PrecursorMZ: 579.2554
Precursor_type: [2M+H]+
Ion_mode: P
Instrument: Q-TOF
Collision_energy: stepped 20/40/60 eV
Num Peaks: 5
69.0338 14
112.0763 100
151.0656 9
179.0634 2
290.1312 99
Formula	C15H16FN3O2
Groups	lactam; benzene ring; aryl fluoride
Smiles	Cc1ccc(-c2noc(C3CC(C)CC(=O)N3)n2)c(F)c1
Name	(4S,6S)-6-[3-(2-fluoro-4-methylphenyl)-1,2,4-oxadiazol-5-yl]-4-methylpiperidin-2-one
